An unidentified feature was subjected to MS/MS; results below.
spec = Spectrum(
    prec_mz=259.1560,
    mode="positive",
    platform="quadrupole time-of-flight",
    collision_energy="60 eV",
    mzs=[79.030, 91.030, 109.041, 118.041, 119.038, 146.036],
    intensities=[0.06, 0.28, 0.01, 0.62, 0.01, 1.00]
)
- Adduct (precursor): [M+H]+
- Candidate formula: C14H18N4O
- Translate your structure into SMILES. CC1CCCCC1NC(=O)c1cnn2cccnc12
- Identify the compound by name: N-(2-methylcyclohexyl)pyrazolo[1,5-a]pyrimidine-3-carboxamide
